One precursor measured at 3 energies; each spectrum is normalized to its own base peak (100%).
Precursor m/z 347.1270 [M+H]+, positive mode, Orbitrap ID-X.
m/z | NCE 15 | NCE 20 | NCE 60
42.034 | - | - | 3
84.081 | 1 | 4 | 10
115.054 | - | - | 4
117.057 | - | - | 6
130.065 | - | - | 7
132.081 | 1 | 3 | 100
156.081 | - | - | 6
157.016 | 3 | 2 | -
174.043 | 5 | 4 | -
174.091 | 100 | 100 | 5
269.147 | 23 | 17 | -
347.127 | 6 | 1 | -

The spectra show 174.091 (C11H12NO+) as the strongest signal at low energy, with 132.081 (C9H10N+) taking its place at high energy.
- Major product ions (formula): 174.091 C11H12NO+, 132.081 C9H10N+, 84.081 C5H10N+
- Composition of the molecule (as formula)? C17H19ClN4O2
- Putative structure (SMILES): Clc1cnn(CCC(=O)NC2CCN(C(C)=O)c3ccccc32)c1
